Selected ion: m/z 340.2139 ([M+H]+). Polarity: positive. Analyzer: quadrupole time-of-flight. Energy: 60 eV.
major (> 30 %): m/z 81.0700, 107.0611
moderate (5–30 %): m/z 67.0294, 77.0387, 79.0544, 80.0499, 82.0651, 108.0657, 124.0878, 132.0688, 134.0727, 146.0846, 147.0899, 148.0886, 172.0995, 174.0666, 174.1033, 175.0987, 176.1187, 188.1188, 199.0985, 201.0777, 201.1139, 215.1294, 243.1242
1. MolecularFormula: C19H25N5O
2. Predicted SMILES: Cc1cc(C)nc(-n2cc(C(=O)N3CC4CCC3C4)c(C(C)C)n2)n1
